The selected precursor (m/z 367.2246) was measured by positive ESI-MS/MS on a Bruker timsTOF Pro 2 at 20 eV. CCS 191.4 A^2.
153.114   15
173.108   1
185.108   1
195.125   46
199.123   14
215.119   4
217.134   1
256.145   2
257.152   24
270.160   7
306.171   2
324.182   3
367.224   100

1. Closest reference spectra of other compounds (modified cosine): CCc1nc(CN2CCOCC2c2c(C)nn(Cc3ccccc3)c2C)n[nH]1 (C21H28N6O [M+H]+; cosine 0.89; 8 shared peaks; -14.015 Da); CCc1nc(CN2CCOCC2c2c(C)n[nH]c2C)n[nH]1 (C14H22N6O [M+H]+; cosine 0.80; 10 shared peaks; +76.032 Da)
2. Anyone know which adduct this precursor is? [M+H]+
3. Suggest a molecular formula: C20H26N6O
4. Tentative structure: Cc1nn(-c2ccccc2)c(C)c1C1COCCN1Cc1n[nH]c(CC)n1
